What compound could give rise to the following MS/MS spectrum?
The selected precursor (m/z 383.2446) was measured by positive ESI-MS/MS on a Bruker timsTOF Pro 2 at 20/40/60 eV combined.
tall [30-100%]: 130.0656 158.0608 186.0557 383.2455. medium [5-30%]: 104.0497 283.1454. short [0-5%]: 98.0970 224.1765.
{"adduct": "[M+H]+", "formula": "C22H30N4O2", "smiles": "Cc1nc(-c2ccccc2)oc1C(=O)N1CCC(CN2CCN(C)CC2)CC1"}
